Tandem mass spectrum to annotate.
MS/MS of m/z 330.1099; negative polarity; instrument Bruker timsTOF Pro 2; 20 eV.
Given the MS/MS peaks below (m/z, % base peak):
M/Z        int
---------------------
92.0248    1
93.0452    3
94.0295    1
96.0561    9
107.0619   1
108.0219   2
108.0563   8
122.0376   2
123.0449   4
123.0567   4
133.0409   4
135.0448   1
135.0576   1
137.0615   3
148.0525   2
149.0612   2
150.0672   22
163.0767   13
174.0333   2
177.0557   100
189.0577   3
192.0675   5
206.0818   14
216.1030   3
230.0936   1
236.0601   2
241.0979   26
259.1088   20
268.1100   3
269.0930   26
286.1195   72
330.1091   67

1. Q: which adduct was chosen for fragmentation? [M-H]-
2. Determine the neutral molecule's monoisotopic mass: 331.1168
3. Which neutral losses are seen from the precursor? CO2 (carbon dioxide) to 286.1195
4. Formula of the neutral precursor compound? C16H17N3O5
5. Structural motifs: carboxylic acid; amide; methoxy; benzene ring; pyrazole
6. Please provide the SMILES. O=C(O)Cn1cc(NC(=O)C2COc3cc(OC)ccc3C2)cn1
